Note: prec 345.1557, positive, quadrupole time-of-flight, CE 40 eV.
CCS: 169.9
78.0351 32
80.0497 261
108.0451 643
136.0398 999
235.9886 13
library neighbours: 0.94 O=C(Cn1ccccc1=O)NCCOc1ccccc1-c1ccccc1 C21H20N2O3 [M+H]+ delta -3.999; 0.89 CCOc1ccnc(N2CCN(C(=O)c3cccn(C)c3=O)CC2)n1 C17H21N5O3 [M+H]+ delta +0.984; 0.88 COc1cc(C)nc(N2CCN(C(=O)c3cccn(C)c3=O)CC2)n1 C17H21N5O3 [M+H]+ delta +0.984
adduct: [M+H]+
neutral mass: 344.1485
candidate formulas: C17H20N4O4 (-0.1 ppm), C16H28Cl2F2O (-0.3 ppm), C12H23F3N4O2S (-2.8 ppm); 61 CHNOPSFCl formulas within 10 ppm
formula: C17H20N4O4
fragments: 136.0398 C7H6NO2+; 108.0451 C6H6NO+; 80.0497 C5H6N+; 78.0351 C5H4N+
smiles: n1c(C2CC2)noc1C1CN(C(=O)Cn2ccccc2=O)CC(C)O1
